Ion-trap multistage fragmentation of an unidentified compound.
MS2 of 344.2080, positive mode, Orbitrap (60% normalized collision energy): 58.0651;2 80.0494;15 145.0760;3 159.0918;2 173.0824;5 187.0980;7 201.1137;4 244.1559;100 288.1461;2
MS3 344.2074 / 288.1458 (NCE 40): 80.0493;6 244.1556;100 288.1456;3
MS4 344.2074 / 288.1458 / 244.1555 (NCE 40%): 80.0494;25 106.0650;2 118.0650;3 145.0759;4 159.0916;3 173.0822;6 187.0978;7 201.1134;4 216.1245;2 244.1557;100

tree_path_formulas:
C18H26N5O2+, minus C4H8 gives C14H18N5O2+, minus CO2 gives C13H18N5+
Adduct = [M+H]+
Formula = C18H25N5O2
Smiles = CC(C)(C)OC(=O)N1CCCN(c2cc(-c3ccncc3)[nH]n2)CC1
